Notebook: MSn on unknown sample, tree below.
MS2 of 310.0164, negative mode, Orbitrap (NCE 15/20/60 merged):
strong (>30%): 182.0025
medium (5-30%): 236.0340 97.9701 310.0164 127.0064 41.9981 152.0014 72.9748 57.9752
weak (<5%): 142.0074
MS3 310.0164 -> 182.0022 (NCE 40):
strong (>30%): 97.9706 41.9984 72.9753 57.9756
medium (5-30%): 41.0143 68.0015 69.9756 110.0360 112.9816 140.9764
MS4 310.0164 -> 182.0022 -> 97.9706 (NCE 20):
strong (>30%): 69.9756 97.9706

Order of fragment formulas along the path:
C11H9ClN5O2S- -(C5H5ClN2)-> C6H4N3O2S-
adduct: [M-H]-
formula: C11H10ClN5O2S
smiles: Cc1n[nH]c(SCC(=O)Nc2ccc(Cl)cn2)nc1=O
